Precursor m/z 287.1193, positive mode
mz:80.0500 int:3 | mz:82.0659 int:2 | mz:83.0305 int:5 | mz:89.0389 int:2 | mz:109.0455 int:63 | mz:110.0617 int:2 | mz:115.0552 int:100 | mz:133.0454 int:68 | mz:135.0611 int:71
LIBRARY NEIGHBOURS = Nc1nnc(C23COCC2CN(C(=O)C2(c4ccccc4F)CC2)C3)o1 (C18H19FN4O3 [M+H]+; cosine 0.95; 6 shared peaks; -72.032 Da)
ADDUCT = [M+H]+
NEUTRAL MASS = 286.1118
CANDIDATE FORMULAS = C16H15FN2O2 (+0.9 ppm), C11H18N4O3S (+7.2 ppm), C10H20ClFN2O4 (+8.6 ppm); 32 CHNOPSFCl formulas within 10 ppm
FORMULA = C16H15FN2O2
RDBE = 10
GROUPS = amide, benzene ring, aryl fluoride
SMILES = O=C(NC1CCc2cc(F)ccc21)c1cc(C2CC2)no1
INSTRUMENT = Bruker timsTOF Pro 2
COLLISION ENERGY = 60 eV
CCS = 175.6
